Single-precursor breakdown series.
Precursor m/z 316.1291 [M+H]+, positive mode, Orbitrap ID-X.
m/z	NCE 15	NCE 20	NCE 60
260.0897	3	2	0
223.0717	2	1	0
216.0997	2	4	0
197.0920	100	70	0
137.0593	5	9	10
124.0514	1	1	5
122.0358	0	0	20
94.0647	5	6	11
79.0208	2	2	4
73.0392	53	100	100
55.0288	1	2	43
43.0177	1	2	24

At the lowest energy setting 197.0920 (C9H13N2O3+) is the base peak; at the highest, 73.0392 (C2H5N2O+) is.
fragments: 197.0920 C9H13N2O3+, 94.0647 C6H8N+, 73.0392 C2H5N2O+, 55.0288 C2H3N2+, 43.0177 C2H3O+
formula: C16H17N3O4
smiles: COc1ccccc1OCC(=O)NNC(=O)Nc1ccccc1
